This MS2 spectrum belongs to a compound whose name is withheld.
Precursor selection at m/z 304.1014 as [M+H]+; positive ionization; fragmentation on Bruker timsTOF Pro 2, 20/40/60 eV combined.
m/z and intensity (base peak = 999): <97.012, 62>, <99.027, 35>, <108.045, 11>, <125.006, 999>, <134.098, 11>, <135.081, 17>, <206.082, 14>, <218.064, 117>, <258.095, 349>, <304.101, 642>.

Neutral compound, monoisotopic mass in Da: 303.0929. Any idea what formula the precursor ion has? C16H18NO3S+. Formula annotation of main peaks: 258.095 C15H16NOS+, 218.064 C12H12NOS+, 125.006 C6H5OS+. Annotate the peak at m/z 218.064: C12H12NOS+. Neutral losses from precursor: CH2O2 (formic acid (or H2O + CO)) to 258.095. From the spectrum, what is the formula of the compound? C16H17NO3S. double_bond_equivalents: 9. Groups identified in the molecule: carboxylic acid; amide; benzene ring; thiophene. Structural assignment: Cc1ccc(C(=O)Nc2ccc(C(C)(C)C(=O)O)cc2)s1.
